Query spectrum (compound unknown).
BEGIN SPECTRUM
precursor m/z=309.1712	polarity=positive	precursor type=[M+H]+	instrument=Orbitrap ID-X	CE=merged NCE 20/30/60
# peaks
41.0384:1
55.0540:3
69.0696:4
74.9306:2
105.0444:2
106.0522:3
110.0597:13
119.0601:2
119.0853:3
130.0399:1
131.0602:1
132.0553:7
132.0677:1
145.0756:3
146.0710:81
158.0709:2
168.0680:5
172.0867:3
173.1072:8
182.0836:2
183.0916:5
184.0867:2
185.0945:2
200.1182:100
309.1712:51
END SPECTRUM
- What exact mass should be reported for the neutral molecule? 308.1637
- Ion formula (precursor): C18H21N4O+
- Top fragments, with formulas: 200.1182 C12H14N3+, 183.0916 C12H11N2+, 173.1072 C11H13N2+, 168.0680 C11H8N2+, 146.0710 C8H8N3+, 132.0553 C7H6N3+, 110.0597 C6H8NO+, 69.0696 C5H9+
- Assign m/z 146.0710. C8H8N3+
- Determine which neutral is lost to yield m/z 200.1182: C6H7NO
- What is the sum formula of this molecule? C18H20N4O
- Anyone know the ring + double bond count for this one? 11
- What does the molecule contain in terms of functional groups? aniline nitrogen, nitrile, pyridine, piperidine
- Identify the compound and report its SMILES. Cc1cc(OCC2CCCN(c3cccnc3C#N)C2)ccn1
